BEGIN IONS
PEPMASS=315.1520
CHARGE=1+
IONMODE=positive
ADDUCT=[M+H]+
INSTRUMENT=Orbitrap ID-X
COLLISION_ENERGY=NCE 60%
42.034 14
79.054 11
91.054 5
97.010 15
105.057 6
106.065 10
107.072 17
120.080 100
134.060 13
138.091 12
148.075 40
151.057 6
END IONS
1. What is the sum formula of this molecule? C18H22N2OS
2. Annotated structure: CN(C)c1cccc(C(=O)N2CCC(c3ccsc3)CC2)c1
